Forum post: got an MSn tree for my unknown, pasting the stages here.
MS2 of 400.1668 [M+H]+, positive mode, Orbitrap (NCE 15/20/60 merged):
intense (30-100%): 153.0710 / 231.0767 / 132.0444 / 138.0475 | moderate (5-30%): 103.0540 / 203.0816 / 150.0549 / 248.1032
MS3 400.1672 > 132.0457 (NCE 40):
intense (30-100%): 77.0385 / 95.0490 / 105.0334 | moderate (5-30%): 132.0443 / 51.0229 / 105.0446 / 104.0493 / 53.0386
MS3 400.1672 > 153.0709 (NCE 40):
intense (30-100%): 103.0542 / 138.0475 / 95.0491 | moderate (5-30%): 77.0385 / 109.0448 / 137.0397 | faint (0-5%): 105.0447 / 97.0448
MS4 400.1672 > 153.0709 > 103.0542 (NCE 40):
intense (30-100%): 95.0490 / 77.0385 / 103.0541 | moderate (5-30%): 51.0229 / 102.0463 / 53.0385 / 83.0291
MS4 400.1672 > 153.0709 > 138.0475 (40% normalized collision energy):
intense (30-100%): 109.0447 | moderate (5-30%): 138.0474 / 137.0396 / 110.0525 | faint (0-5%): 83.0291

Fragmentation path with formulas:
C21H23FN3O4+ -(C12H13N3O3)-> C9H10FO+ -(CH3FO)-> C8H7+
C21H23FN3O4+ -(C12H13N3O3)-> C9H10FO+ -(CH3)-> C8H7FO+
Suggest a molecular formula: C21H22FN3O4
Output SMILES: CCn1c(=O)c2ccccc2n(CC(=O)NC(C)c2cc(F)ccc2OC)c1=O
